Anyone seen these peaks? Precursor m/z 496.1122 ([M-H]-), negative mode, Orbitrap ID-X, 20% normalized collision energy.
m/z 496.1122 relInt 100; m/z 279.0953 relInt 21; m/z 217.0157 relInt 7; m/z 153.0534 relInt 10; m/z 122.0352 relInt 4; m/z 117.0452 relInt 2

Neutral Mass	497.1191
Candidate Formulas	C23H23N5O4S2 (+0.7 ppm), C15H25ClN7O8P (+0.8 ppm), C18H15F4N9O4 (+2.3 ppm), C20H27ClF2NO7P (+2.6 ppm), C21H25F5NO3PS (-3.7 ppm); 214 CHNOPSFCl formulas within 5 ppm
Formula	C23H23N5O4S2
Precursor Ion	C23H22N5O4S2-
Smiles	CCc1ccc(-c2csc(Nc3ccc(S(=O)(=O)Nc4cc(OC)nc(OC)n4)cc3)n2)cc1
Name	N-(2,6-dimethoxypyrimidin-4-yl)-4-{[4-(4-ethylphenyl)-1,3-thiazol-2-yl]amino}benzenesulfonamide
